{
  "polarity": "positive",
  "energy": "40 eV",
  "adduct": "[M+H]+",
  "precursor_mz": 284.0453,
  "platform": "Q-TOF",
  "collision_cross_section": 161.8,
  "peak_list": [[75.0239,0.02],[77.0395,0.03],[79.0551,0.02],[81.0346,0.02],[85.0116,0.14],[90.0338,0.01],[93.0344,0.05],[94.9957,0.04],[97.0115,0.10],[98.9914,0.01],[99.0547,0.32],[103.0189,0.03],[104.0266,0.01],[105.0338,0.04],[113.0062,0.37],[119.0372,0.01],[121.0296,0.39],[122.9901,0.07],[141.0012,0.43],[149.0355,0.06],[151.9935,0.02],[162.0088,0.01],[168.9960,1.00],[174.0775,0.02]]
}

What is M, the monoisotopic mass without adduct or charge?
283.0375
Possible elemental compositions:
C9H9N5O4S (+1.8 ppm), C7H11FN3O6P (+3.8 ppm), C11H11Cl2N5 (-4.0 ppm), C6H8ClF2N7O2 (-5.6 ppm); 43 CHNOPSFCl formulas within 10 ppm
Top-ranked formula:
C9H9N5O4S
Key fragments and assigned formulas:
168.9960 C7H5O3S+; 141.0012 C6H5O2S+; 121.0296 C7H5O2+
Proposed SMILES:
Cn1nnc(NS(=O)(=O)c2ccc(C(=O)O)cc2)n1
